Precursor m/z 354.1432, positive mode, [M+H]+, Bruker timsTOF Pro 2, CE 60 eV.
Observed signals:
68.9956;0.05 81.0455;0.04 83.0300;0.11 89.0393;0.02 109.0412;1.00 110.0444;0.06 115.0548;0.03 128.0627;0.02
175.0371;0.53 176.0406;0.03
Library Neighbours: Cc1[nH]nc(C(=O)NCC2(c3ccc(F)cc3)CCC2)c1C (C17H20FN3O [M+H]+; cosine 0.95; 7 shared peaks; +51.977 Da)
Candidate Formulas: C14H19F4N3O3 (-0.9 ppm), C13H24ClN3O6 (+1.6 ppm), C17H18F3N3O2 (+2.3 ppm), C19H25ClFNS (-6.0 ppm); 68 CHNOPSFCl formulas within 10 ppm
Formula: C17H18F3N3O2
Smiles: Cc1c[nH]nc1C(=O)NCC1(c2cccc(OC(F)(F)F)c2)CCC1
